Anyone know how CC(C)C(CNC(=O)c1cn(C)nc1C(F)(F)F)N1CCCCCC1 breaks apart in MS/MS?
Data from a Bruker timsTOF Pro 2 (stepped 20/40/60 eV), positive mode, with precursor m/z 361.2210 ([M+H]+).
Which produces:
134.0357,9  174.0483,6  177.0282,100  206.0549,5  262.1174,23  361.2220,55
